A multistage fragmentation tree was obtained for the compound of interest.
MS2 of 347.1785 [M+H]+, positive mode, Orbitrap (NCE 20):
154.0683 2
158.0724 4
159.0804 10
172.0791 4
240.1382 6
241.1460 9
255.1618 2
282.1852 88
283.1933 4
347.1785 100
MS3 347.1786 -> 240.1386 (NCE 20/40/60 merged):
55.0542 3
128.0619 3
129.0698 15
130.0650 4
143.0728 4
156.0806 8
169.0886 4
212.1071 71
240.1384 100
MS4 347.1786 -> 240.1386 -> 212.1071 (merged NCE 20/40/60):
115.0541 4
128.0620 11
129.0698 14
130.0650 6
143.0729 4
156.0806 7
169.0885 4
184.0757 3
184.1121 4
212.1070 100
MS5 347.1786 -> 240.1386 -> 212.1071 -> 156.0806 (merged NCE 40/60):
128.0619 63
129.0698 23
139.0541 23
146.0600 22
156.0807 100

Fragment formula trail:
C19H27N2O2S+ -(C3H9NOS)-> C16H18NO+ -(C2H4)-> C14H14NO+ -(C3H4O)-> C11H10N+
FORMULA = C19H26N2O2S
SMILES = c1cc(C(=O)N2CCCC23CCCS(=N)(=O)C3)cc(C2CCC2)c1
